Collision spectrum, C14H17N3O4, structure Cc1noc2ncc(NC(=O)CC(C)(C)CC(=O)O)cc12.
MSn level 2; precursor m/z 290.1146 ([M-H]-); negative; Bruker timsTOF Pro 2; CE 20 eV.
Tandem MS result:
strong (>30%): 290.115 [C14H16N3O4-] 231.102
medium (5-30%): 133.028 246.124 [C13H16N3O2-] 190.062 [C9H8N3O2-] 275.091 [C13H13N3O4-] 230.093 [C12H12N3O2-] 272.103 [C14H14N3O3-] 160.015 [C7H2N3O2-]
weak (<5%): 141.056 [C7H9O3-] 148.052 [C7H6N3O-] 205.098 204.114 [C11H14N3O-] 107.025 97.066 [C6H9O-]
CCS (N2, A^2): 169.4
